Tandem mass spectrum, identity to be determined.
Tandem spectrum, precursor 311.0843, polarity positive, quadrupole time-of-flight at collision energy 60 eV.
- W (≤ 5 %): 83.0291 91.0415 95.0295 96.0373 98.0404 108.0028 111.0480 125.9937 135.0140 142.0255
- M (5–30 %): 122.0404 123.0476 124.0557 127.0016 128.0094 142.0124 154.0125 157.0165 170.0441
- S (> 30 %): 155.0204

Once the [M+H]+ adduct is accounted for, M = 311.0843 - 1.0073 = 310.0770 Da.
Elemental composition C12H14F4N2OS (+2.3 ppm, RDBE 5), picked from 68 formulas within 10 ppm.
Fragment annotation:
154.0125 C7H5FNS+, loss of C5H10F3NO
142.0124 C6H5FNS+, loss of C6H10F3NO
127.0016 C6H4FS+, loss of C6H11F3N2O
123.0476 C7H6FN+, loss of C5H9F3NOS
122.0404 C7H5FN+, loss of C5H10F3NOS
Interpreted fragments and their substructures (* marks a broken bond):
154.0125 *Nc1ccc(SC)c(F)c1
142.0124 *Nc1ccc(S*)c(F)c1
127.0016 *Sc1ccc(*)cc1F
123.0476 *CNc1ccc(*)c(F)c1
The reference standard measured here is 2-{[3-fluoro-4-(methylsulfanyl)phenyl]amino}-N-methyl-N-(2,2,2-trifluoroethyl)acetamide, C12H14F4N2OS, CN(CC(F)(F)F)C(=O)CNc1ccc(SC)c(F)c1.
